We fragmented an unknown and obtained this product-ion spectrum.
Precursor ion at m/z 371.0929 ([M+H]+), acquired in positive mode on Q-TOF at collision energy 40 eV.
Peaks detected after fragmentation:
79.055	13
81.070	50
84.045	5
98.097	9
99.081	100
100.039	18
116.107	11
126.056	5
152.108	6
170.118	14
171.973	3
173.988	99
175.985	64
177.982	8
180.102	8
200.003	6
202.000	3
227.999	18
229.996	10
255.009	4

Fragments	227.999 C10H8Cl2NO+, 173.988 C7H6Cl2N+, 170.118 C9H16NO2+, 116.107 C6H14NO+, 100.039 C4H6NO2+, 99.081 C6H11O+, 81.070 C6H9+, 79.055 C6H7+
Formula	C17H20Cl2N2O3
Smiles	CC(NC(=O)C1CC(=O)N(c2cc(Cl)cc(Cl)c2)C1)C1CCCO1
